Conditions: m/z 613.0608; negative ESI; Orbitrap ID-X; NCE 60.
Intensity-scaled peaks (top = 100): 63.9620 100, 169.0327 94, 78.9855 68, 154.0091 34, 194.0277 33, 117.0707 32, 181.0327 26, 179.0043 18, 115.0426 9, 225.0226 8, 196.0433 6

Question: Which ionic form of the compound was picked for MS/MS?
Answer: [M-H]-
Question: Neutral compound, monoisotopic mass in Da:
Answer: 614.0681
Question: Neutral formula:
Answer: C29H24Cl2N2O7S
Question: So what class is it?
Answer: Amino acids, peptides, and analogues
Question: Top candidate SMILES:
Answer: CS(=O)(=O)c1cccc(CC(NC(=O)c2c(Cl)cc3c(c2Cl)CCN(C(=O)c2ccc4ccoc4c2)C3)C(=O)O)c1
Question: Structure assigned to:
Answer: Lifitegrast
